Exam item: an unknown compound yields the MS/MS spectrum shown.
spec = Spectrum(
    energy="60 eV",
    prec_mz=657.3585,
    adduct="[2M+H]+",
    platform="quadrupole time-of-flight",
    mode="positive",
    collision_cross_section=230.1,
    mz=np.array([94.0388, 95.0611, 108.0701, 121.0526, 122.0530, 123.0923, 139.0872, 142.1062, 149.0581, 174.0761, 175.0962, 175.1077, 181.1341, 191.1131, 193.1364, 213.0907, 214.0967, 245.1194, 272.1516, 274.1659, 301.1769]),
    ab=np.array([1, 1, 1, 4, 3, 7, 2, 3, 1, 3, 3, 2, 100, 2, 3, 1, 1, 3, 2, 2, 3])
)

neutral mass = 328.1760
precursor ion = C30H41N16O2+
fragments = 181.1341 C10H17N2O+, 123.0923 C7H11N2+
formula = C15H20N8O
rdbe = 10
groups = methoxy, imidazole
smiles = COCCn1ccnc1C1N(c2nccn3nnnc23)CC1(C)C
